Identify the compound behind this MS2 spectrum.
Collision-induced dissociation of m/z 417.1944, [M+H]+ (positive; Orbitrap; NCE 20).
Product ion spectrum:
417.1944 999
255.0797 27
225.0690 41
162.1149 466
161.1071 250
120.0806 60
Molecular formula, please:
C21H28N4O3S
2D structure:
CC(C)CN1CCn2cc(S(=O)(=O)N3CCN(c4ccccc4)CC3)cc2C1=O
So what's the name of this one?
2-(2-METHYLPROPYL)-7-[(4-PHENYLPIPERAZIN-1-YL)SULFONYL]-1H,2H,3H,4H-PYRROLO[1,2-A]PYRAZIN-1-ONE
